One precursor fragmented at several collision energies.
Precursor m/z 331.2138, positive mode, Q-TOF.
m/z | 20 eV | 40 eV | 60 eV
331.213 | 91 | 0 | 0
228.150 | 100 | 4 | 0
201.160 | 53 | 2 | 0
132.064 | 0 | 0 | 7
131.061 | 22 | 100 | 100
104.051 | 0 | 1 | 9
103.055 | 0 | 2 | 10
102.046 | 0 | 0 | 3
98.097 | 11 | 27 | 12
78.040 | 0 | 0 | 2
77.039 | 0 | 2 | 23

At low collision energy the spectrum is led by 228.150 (C14H18N3+); at high energy, 131.061 (C8H7N2+) takes over.
1. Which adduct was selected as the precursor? [M+H]+
2. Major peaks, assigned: 228.150 C14H18N3+, 201.160 C10H21N2O2+, 131.061 C8H7N2+, 98.097 C6H12N+, 77.039 C6H5+
3. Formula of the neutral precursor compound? C18H26N4O2
4. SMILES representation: CCCNC(=O)OCC1CCCCN1Cc1ccc2cn[nH]c2c1
